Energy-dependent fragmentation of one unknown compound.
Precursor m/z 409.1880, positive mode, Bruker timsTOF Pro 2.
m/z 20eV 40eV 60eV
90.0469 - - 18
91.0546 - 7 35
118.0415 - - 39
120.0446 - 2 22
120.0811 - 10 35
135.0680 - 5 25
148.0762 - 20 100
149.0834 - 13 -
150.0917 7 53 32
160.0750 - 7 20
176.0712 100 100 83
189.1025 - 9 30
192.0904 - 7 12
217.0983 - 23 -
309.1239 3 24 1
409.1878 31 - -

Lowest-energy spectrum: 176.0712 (C10H10NO2+) on top. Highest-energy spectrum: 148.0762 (C9H10NO+) on top.
Adduct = [M+H]+
Fragments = 309.1239 C18H17N2O3+, 217.0983 C12H13N2O2+, 192.0904 C10H12N2O2+, 189.1025 C11H13N2O+, 176.0712 C10H10NO2+, 160.0750 C10H10NO+, 150.0917 C9H12NO+, 148.0762 C9H10NO+
Formula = C22H24N4O4
Smiles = CN1CCOc2ccc(C(=O)NCc3ccc(C(=O)N4CCNC(=O)C4)cc3)cc21
Name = 4-methyl-N-{[4-(3-oxopiperazine-1-carbonyl)phenyl]methyl}-3,4-dihydro-2H-1,4-benzoxazine-6-carboxamide
